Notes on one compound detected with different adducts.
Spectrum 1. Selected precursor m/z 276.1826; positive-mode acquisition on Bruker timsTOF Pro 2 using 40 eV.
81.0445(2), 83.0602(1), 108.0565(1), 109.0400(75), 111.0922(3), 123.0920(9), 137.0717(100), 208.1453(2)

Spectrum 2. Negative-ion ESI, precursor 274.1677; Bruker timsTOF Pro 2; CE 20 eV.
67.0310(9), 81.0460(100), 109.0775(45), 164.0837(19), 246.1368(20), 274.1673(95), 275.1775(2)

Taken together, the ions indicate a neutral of 275.1753 from 276.1826 as [M+H]+, 275.1750 from 274.1677 as [M-H]-.
FORMULA: C14H21N5O
FRAGMENTS: from the [M+H]+ precursor, 137.0717 C7H9N2O+, 123.0920 C7H11N2+, 111.0922 C6H11N2+, 109.0400 C5H5N2O+
SMILES: CCn1nc(C)cc1C(=O)NCC(C)Cn1cccn1
